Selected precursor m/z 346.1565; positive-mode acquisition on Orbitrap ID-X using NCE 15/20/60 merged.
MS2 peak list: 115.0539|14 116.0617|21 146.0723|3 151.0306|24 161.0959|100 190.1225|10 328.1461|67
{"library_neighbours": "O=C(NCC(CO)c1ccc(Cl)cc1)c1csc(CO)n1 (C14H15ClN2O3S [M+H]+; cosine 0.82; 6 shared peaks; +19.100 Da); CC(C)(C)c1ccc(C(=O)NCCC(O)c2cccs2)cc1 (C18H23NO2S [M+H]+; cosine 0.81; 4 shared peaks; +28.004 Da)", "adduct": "[M+H]+", "formula": "C20H24ClNO2", "smiles": "CC(C)(C)c1ccc(C(=O)NCCC(O)c2cccc(Cl)c2)cc1"}
